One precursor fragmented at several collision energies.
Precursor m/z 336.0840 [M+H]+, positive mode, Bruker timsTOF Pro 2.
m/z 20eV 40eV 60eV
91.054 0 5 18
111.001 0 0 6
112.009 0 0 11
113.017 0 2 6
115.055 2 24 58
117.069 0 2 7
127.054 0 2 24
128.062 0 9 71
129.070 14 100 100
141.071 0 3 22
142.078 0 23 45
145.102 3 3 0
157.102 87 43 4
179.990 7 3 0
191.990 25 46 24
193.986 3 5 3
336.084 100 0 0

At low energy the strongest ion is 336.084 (C15H18N3O2S2+), but at high energy 129.070 (C10H9+) outgrows it.
fragments	157.102 C12H13+, 142.078 C11H10+, 141.071 C11H9+, 129.070 C10H9+, 128.062 C10H8+, 127.054 C10H7+, 115.055 C9H7+, 112.009 C4H4N2S+
formula	C15H17N3O2S2
smiles	c1cccc2c1CCC21CC1CNc1ncc(S(N)(=O)=O)s1
